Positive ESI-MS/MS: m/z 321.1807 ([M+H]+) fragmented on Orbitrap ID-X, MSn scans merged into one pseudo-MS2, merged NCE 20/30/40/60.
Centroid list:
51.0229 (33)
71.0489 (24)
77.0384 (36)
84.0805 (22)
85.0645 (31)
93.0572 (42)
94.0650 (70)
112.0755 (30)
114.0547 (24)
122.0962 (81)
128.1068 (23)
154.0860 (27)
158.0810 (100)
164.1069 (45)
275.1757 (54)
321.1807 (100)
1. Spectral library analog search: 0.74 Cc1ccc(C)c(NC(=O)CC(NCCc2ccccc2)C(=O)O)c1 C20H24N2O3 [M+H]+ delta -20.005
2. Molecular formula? C17H24N2O4
3. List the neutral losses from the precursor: CH2O2 (formic acid (or H2O + CO)) to 275.1757
4. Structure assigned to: 4-(2-ethylanilino)-4-oxo-2-(oxolan-2-ylmethylamino)butanoic acid
5. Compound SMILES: CCc1ccccc1NC(=O)CC(NCC1CCCO1)C(=O)O
